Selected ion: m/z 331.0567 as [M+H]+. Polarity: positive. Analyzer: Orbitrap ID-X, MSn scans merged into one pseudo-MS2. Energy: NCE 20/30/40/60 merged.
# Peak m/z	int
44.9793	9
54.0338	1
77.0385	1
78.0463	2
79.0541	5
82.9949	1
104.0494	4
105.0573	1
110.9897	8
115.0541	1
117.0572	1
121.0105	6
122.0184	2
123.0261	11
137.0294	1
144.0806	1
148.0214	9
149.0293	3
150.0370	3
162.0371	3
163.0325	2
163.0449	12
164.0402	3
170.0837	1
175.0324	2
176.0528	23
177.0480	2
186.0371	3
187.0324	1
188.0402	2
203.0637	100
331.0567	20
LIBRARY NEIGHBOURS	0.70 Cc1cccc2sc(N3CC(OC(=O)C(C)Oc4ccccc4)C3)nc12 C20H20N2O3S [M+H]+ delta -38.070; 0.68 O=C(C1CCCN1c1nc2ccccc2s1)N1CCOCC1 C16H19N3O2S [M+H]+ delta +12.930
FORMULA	C16H14N2O2S2
PRECURSOR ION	C16H15N2O2S2+
FRAGMENTS	203.0637 C11H11N2S+, 176.0528 C10H10NS+, 148.0214 C8H6NS+, 123.0261 C7H7S+, 110.9897 C5H3OS+
SMILES	c1ccc2sc(N3CC(OC(=O)c4ccsc4)C3)nc2c1C
